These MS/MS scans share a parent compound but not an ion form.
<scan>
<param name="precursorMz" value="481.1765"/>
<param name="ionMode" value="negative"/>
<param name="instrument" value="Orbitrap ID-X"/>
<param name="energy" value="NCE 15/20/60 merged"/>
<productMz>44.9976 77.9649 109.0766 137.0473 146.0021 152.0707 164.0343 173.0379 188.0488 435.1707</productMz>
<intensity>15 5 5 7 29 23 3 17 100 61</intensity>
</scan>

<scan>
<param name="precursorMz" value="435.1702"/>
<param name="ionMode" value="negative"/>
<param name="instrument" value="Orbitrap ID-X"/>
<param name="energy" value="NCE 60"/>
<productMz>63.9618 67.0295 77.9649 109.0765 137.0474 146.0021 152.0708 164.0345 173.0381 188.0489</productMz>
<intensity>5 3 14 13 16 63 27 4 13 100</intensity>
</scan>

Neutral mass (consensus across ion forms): 436.1783 from 481.1765 as [M+HCOO]-, 436.1775 from 435.1702 as [M-H]-
Formula	C20H28N4O5S
Fragments	from the [M-H]- precursor, 164.0345 C8H6NO3-, 109.0765 C6H9N2-, 77.9649 NO2S-, 63.9618 O2S-
Smiles	COc1cc(NC(=O)C2CCN(S(=O)(=O)c3cn(C(C)C)cn3)CC2)cc(OC)c1
Name	N-(3,5-DIMETHOXYPHENYL)-1-{[1-(PROPAN-2-YL)-1H-IMIDAZOL-4-YL]SULFONYL}PIPERIDINE-4-CARBOXAMIDE
